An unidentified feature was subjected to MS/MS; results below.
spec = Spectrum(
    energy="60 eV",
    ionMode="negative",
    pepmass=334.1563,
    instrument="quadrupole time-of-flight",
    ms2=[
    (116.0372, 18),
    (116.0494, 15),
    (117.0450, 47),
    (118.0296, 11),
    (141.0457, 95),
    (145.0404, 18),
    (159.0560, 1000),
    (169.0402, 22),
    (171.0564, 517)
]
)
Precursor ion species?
[M-H]-
Give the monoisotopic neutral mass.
335.1634
Identify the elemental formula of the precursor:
C20H20N3O2-
Provide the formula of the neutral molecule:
C20H21N3O2
functional_groups:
amide, benzene ring, pyrimidine
Translate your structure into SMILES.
Cc1ccccc1CNC(=O)CCCc1nc2ccccc2c(=O)[nH]1
